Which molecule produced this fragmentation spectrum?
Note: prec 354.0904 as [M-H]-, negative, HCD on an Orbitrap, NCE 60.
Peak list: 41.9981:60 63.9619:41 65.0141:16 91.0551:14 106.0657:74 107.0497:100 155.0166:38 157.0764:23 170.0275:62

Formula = C18H17N3O3S
Smiles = Cc1ccc(S(=O)(=O)NC(=O)c2ccn(Cc3ccccc3)n2)cc1
